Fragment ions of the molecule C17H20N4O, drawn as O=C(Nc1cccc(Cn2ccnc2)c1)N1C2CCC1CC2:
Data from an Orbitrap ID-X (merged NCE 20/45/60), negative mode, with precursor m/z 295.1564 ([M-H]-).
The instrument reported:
295.1558 (1.00); 198.0673 (0.40); 41.9981 (0.13); 92.0502 (0.11); 67.0297 (0.09); 118.0297 (0.04)
